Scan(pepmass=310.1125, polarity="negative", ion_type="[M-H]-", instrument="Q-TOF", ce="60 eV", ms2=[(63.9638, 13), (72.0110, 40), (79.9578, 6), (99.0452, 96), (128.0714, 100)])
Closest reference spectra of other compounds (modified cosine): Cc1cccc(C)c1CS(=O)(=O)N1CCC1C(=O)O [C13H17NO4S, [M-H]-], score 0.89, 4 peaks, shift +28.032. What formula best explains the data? C15H21NO4S. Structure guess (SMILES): OC(=O)C1N(S(=O)(=O)Cc2ccc(CC)cc2)CC1(C)C. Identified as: 1-[(4-ethylphenyl)methanesulfonyl]-3,3-dimethylazetidine-2-carboxylic acid.
